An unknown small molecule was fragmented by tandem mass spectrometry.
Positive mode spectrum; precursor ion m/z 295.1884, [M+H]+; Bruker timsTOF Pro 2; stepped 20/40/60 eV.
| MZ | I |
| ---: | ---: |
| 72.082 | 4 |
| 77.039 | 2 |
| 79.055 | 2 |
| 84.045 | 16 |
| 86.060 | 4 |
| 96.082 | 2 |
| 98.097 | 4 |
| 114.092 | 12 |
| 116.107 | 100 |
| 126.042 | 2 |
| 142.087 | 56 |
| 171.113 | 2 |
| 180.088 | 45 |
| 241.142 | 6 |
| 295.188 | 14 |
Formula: C13H22N6O2
Rdbe: 6
Smiles: CC1CN(C(=O)NCc2nnnn2CC2CC2)CCCO1
